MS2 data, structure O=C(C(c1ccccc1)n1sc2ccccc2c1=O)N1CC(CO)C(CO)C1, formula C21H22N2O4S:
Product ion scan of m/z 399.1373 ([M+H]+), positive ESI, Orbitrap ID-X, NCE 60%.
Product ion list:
>30%: 96.0805, 104.0492, 132.1017, 137.0053
5-30%: 42.0337, 44.0494, 69.0696, 79.0539, 106.0648, 109.0104, 112.0754, 114.0911
